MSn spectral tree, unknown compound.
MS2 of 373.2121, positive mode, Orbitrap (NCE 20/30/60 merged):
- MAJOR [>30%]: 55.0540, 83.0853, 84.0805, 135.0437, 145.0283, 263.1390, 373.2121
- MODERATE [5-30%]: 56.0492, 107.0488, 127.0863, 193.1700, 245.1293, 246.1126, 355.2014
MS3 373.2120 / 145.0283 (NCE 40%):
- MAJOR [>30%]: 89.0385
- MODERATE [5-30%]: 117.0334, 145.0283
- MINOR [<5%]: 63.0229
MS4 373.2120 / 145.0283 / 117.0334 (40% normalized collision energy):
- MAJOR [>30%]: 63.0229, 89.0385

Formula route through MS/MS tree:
C21H29N2O4+, minus C12H24N2O2 gives C9H5O2+, minus CO gives C8H5O+
Which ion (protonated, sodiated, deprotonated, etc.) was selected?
[M+H]+
From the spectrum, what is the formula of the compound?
C21H28N2O4
Proposed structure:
C1CN(C(=O)Cc2ccc(C(=O)O)cc2)CCC1NC(=O)C1CCCCC1
